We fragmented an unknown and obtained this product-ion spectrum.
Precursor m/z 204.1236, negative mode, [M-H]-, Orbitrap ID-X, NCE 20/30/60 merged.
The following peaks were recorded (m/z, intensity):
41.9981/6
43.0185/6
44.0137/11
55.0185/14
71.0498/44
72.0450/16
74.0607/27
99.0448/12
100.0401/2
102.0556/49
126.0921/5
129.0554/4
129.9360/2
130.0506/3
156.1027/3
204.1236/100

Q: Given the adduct [M-H]-, what is the neutral mass? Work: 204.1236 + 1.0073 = 205.1309 Da.
Neutral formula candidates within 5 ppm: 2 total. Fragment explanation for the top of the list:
C9H19NO4 -2.6 ppm, 99%
C10H20FNS +4.0 ppm, 0%
C9H19NO4 accounts for m/z 102.0556 as C4H8NO2-, something the runner-up C10H20FNS cannot do.
Best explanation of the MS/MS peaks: C9H19NO4 (-2.6 ppm, RDBE 1).
Formulas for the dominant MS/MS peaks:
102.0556 C4H8NO2-, loss of C5H10O2
99.0448 C5H7O2-, loss of C4H11NO2
74.0607 C3H8NO-, loss of C6H10O3
72.0450 C3H6NO-, loss of C6H12O3
71.0498 C4H7O-, loss of C5H11NO3
55.0185 C3H3O-, loss of C6H15NO3
44.0137 CH2NO-, loss of C8H16O3
43.0185 C2H3O-, loss of C7H15NO3
41.9981 CNO-, loss of C8H18O3; cyanate
Q: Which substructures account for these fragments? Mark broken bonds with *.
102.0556 *C(=O)NCCCO
99.0448 *C(=O)C(O)C(*)(C)C
74.0607 *NCCCO
72.0450 *NCCCO
Chemical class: Lipids and lipid-like molecules > Fatty Acyls > Fatty amides
Formula C9H19NO4 - structure CC(C)(CO)C(O)C(=O)NCCCO.
